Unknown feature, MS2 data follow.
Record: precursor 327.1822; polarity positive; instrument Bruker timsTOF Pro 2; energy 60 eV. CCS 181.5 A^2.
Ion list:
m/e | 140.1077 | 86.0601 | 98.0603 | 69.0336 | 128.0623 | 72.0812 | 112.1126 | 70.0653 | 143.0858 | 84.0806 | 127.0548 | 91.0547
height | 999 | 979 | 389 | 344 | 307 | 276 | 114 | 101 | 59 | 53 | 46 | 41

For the [M+H]+ case the neutral comes to 327.1822 - 1.0073 = 326.1749 Da.
With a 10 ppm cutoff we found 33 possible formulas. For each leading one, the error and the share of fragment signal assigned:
C15H23FN4O3 -1.5 ppm, 99%
C18H22N4O2 +2.0 ppm, 100%
C16H27N2O3P -3.1 ppm, 99%
C11H19FN10O +6.7 ppm, 100%
Candidate C18H22N4O2 preferred (+2.0 ppm, RDBE 10); candidates such as C11H19FN10O achieve the same coverage only with more heteroatom kinds.
Fragment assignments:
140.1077 C8H14NO+, loss of C10H9N3O
98.0603 C5H8NO+, loss of C13H15N3O
86.0601 C4H8NO+, loss of C14H15N3O
72.0812 C4H10N+, loss of C14H13N3O2; valine immonium
69.0336 C4H5O+, loss of C14H18N4O
Cleavage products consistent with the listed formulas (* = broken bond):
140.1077 *C(C(C)C)N1CCCC1=O
86.0601 *N1CCCC1=O
69.0336 *CCCC(*)=O
Confirmed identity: 3-methyl-2-(2-oxopyrrolidin-1-yl)-N-(1-phenyl-1H-pyrazol-3-yl)butanamide, C18H22N4O2, CC(C)C(C(=O)Nc1ccn(-c2ccccc2)n1)N1CCCC1=O
